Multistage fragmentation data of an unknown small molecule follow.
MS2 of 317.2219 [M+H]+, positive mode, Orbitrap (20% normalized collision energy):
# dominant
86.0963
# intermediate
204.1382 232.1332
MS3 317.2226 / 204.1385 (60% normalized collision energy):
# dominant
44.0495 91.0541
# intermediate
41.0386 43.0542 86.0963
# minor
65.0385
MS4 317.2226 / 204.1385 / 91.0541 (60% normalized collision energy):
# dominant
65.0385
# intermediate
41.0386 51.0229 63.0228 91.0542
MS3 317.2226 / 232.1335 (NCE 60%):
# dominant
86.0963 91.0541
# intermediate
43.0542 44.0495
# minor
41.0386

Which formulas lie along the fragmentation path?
C19H29N2O2+, minus C6H11NO gives C13H18NO+, minus C6H11NO gives C7H7+
C19H29N2O2+, minus C5H11N gives C14H18NO2+
formula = C19H28N2O2
smiles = CC(C)CC(NC(=O)Cc1ccccc1)C(=O)N1CCCCC1
